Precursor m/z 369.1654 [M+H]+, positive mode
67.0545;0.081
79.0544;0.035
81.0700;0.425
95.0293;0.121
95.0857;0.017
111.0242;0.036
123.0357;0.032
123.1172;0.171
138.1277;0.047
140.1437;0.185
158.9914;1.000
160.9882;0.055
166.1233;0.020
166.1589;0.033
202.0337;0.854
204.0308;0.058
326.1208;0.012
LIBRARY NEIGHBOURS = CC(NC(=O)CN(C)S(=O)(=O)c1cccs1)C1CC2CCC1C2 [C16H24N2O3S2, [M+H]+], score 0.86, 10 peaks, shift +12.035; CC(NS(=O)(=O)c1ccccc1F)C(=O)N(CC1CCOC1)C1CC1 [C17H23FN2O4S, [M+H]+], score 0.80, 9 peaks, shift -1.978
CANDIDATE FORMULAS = C18H25FN2O3S (+3.1 ppm), C10H21FN8O6 (+3.6 ppm), C18H25F5S (-4.3 ppm), C14H28N2O7S (-9.8 ppm); 79 CHNOPSFCl formulas within 10 ppm
FORMULA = C18H25FN2O3S
PRECURSOR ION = C18H26FN2O3S+
FRAGMENTS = 202.0337 C8H9FNO2S+; 158.9914 C6H4FO2S+; 140.1437 C9H18N+; 123.1172 C9H15+; 81.0700 C6H9+
SMILES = CC(NS(=O)(=O)c1ccccc1F)C(=O)N1C(C)CC2CCCCC21
INSTRUMENT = Bruker timsTOF Pro 2
COLLISION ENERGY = 40 eV
CCS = 181.9
